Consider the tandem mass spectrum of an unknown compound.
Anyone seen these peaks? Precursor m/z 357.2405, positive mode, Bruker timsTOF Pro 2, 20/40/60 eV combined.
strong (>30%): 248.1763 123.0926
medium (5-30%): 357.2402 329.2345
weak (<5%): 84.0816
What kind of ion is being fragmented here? [M+H]+
Enter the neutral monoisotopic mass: 356.2325
Which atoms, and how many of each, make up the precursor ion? C19H29N6O+
Main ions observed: 248.1763 C14H22N3O+; 123.0926 C7H11N2+
Which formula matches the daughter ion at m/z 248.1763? C14H22N3O+
Interpret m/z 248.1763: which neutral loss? C5H7N3
What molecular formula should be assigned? C19H28N6O
Rings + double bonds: 9
Groups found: amide; pyrrolidine; pyrazole
Compound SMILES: Cc1nn(C)c(C)c1CCC(=O)N1CCCC1Cn1cc(C2CC2)nn1
